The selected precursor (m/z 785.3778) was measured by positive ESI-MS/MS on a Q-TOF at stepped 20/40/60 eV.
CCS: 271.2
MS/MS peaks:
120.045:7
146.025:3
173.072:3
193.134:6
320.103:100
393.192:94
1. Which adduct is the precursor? [2M+H]+
2. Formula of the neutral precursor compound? C22H24N4O3
3. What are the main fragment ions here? 393.192 C22H25N4O3+; 320.103 C18H14N3O3+; 193.134 C11H17N2O+; 146.025 C8H4NO2+; 120.045 C7H6NO+
4. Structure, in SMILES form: CCN(CC)C(=O)c1ccc(NC(=O)Cc2nn(C)c(=O)c3ccccc23)cc1
